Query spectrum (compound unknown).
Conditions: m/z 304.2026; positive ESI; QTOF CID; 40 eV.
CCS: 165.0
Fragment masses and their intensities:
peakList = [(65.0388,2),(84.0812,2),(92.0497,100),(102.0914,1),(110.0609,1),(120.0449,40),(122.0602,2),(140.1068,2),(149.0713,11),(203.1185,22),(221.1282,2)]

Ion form [M+H]+; neutral M computed as 304.2026 - 1.0073 = 303.1953.
10 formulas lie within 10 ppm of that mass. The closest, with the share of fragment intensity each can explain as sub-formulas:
C10H25N9S -0.1 ppm, 56%
C17H25N3O2 +2.1 ppm, 98%
C10H22FN9O +7.2 ppm, 71%
C17H25N3O2 was retained as the molecular formula: +2.1 ppm, RDBE 7, best fragment agreement.
Fragment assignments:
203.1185 C12H15N2O+, loss of C5H11NO
149.0713 C8H9N2O+, loss of C9H17NO
120.0449 C7H6NO+, loss of C10H20N2O
92.0497 C6H6N+, loss of C11H20N2O2
Structural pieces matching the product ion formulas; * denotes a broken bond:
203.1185 *C1CCN(C(=O)c2cccc(C)n2)CC1
120.0449 *C(=O)c1cccc(C)n1
92.0497 *c1cccc(C)n1
The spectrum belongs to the C17H25N3O2 compound Cc1cccc(C(=O)N2CCC(N3CCOC(C)C3)CC2)n1.
